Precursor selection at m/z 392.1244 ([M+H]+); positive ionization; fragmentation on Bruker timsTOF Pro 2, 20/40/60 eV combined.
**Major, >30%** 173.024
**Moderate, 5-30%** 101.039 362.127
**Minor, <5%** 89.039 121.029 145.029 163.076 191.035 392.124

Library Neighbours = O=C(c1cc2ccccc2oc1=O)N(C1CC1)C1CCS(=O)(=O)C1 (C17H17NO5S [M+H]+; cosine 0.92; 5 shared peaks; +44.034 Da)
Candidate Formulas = C21H23ClFNOS (-0.4 ppm), C21H17N3O5 (+0.8 ppm), C13H21N5O7S (+2.4 ppm), C17H21F3NO4P (+2.8 ppm), C15H28Cl2FNO3S (+5.2 ppm); 145 CHNOPSFCl formulas within 10 ppm
Formula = C21H17N3O5
Fragments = 173.024 C10H5O3+, 145.029 C9H5O2+, 101.039 C8H5+, 89.039 C7H5+
Smiles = CCCOc1ccc(-c2nonc2NC(=O)c2cc3ccccc3oc2=O)cc1
